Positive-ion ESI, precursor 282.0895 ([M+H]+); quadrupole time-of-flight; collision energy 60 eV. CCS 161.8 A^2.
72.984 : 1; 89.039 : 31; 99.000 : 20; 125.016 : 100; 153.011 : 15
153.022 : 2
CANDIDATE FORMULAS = C13H8FN7 (-1.1 ppm), C14H16ClNO3 (+1.3 ppm), C10H9F2N7O (-5.1 ppm), C12H15ClF3NO (+10.0 ppm); 31 CHNOPSFCl formulas within 10 ppm
FORMULA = C14H16ClNO3
PRECURSOR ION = C14H17ClNO3+
FRAGMENTS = 153.011 C8H6ClO+, 125.016 C7H6Cl+, 89.039 C7H5+
DIAGNOSTIC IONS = 125.016 = chlorobenzyl
NAME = 1-(3-chloro-4-methylbenzoyl)piperidine-3-carboxylic acid
SMILES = Cc1ccc(C(=O)N2CCCC(C(=O)O)C2)cc1Cl
